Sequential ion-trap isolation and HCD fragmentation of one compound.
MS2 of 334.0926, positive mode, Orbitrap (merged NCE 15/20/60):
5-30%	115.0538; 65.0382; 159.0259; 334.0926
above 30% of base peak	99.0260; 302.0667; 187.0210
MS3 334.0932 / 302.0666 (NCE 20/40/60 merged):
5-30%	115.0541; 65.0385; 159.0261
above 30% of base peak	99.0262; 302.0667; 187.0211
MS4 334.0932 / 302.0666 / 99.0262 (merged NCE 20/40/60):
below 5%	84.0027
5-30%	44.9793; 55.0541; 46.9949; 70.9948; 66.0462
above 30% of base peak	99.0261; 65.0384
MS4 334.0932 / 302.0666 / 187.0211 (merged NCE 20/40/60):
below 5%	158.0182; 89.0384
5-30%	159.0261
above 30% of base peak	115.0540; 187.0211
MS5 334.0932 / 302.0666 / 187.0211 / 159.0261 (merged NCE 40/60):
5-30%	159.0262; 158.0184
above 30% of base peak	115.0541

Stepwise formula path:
C17H20NO2S2+, minus CH4O gives C16H16NOS2+, minus C11H9NOS gives C5H7S+
C17H20NO2S2+, minus CH4O gives C16H16NOS2+, minus C5H9NS gives C11H7OS+, minus CO gives C10H7S+
- Ionized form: [M+H]+
- Give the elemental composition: C17H19NO2S2
- Please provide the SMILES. COC1(CNC(=O)c2ccc(-c3ccsc3)cc2)CCSC1
